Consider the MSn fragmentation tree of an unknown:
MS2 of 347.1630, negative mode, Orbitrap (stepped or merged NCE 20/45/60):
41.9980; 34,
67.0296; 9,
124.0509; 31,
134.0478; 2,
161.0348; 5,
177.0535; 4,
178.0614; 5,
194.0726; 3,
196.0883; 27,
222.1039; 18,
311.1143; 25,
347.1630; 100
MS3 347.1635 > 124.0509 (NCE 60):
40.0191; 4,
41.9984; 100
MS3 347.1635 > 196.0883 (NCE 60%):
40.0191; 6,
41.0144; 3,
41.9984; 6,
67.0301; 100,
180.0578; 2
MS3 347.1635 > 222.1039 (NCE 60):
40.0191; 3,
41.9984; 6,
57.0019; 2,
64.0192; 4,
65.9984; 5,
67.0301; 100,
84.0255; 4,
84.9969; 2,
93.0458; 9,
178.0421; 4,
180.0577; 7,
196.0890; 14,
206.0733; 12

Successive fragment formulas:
C16H20FN6O2- -(C11H14FN3O)-> C5H6N3O-
Which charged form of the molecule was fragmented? [M-H]-. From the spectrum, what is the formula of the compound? C16H21FN6O2. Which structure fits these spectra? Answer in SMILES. CC(C)c1nc(N2CCN(C(=O)c3cn(C)cn3)CC2)[nH]c(=O)c1F.
